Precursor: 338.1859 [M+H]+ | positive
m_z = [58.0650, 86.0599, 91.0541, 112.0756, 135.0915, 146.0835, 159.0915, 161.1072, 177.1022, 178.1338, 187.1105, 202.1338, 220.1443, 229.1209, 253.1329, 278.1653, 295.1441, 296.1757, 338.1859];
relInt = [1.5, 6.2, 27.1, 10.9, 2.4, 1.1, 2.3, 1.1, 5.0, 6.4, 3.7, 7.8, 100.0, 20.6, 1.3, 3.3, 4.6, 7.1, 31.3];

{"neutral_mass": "337.1790", "formula": "C20H23N3O2", "fragments": "220.1443 C12H18N3O+; 112.0756 C6H10NO+; 91.0541 C7H7+", "smiles": "CC(=O)N1CCN(c2ccccc2NC(=O)Cc2ccccc2)CC1", "instrument": "Orbitrap ID-X", "collision_energy": "NCE 30%"}
